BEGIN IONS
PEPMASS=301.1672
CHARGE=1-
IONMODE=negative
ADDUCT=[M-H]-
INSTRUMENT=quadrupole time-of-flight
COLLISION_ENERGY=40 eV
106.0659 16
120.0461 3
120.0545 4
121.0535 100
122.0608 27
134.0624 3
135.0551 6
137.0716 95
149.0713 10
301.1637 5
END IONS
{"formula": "C16H22N4O2", "smiles": "Cc1ccc(O)c(CN2CC(CO)C(c3cnn(C)c3)C2)n1"}
